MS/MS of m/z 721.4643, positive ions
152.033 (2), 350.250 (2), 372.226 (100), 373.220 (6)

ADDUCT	[2M+Na]+
FORMULA	C19H31N3O3
GROUPS	amide; alcohol; piperidine; pyrazole
SMILES	Cc1nn(C(C)C)c(C)c1CC(=O)N1CCC2(CC1)CC(O)CCO2
INSTRUMENT	Bruker timsTOF Pro 2
COLLISION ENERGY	20/40/60 eV combined
